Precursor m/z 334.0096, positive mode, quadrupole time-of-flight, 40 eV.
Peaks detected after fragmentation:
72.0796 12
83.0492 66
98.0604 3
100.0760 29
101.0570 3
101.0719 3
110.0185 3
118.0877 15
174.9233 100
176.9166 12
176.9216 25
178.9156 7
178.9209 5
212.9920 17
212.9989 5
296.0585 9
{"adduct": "[M+H]+", "precursor_ion": "C12H17BrNO3S+", "formula": "C12H16BrNO3S", "rdbe": "5", "smiles": "N(C(=O)CCc1cc(Br)cs1)C(C)C(C)C(=O)O"}
